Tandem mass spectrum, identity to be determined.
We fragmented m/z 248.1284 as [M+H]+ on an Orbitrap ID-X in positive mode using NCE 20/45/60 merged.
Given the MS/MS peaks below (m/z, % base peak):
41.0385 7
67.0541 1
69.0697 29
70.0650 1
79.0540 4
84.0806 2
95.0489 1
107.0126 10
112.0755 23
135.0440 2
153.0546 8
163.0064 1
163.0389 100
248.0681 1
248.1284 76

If [M+H]+ is correct, the neutral compound is 248.1284 - 1.0073 = 247.1211 Da.
For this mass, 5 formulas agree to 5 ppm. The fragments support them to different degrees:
C14H17NO3 +1.1 ppm, 100%
C7H17N7OS -1.6 ppm, 93%
C12H19F2NS +2.0 ppm, 81%
C9H18ClN5O +4.6 ppm, 37%
The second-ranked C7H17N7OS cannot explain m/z 107.0126, whereas C14H17NO3 assigns it as C6H3O2+.
The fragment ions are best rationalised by C14H17NO3 (delta +1.1 ppm, RDBE 7).
Identify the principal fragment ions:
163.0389 C9H7O3+, loss of piperidine (C5H11N)
112.0755 C6H10NO+, loss of C8H8O2
107.0126 C6H3O2+, loss of C8H15NO
69.0697 C5H9+, loss of C9H9NO3
41.0385 C3H5+, loss of C11H13NO3
Solution: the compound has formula C14H17NO3 and SMILES O=C(c1ccc2c(c1)OCCO2)N1CCCCC1.
Ontology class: N-acylpiperidines
